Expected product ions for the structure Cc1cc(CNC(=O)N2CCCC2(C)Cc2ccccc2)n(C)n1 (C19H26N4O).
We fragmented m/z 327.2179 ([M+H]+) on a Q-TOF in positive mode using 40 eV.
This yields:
m/e | relative abundance | Ion
:--- | :--- | :---
91.055 | 61 | C7H7+
97.077 | 82 | C5H9N2+
109.077 | 306 | C6H9N2+
117.070 | 26 | C9H9+
152.083 | 999 | C7H10N3O+
202.123 | 115 | C13H16NO+
Ion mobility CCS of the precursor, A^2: 179.8
